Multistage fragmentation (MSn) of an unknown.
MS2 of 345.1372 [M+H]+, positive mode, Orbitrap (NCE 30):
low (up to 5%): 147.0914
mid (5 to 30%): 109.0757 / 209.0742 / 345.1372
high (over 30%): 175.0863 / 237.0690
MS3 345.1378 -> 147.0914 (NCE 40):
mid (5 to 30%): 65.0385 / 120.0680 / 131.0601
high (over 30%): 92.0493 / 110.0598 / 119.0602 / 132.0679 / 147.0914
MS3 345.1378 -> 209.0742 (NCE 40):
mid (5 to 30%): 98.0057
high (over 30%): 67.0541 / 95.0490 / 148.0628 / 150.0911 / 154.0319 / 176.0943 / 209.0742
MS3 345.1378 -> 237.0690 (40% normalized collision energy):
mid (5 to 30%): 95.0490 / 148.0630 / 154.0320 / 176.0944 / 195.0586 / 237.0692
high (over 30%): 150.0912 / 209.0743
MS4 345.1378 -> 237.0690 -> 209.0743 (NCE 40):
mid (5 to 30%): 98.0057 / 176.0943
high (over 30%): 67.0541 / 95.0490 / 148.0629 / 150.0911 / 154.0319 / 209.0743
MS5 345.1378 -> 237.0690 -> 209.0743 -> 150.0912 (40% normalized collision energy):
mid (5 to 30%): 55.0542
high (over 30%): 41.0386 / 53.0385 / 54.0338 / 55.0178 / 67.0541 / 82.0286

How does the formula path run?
C17H21N4O2S+ -(C8H10N2O2S)-> C9H11N2+
C17H21N4O2S+ -(C7H8N2O)-> C10H13N2OS+
C17H21N4O2S+ -(C6H8N2)-> C11H13N2O2S+ -(CO)-> C10H13N2OS+ -(CHNS)-> C9H12NO+
- Provide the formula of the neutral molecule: C17H20N4O2S
- What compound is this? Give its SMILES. N(C(=O)CC1CSc2nc(C(C)C)cc(=O)n21)c1ncccc1C
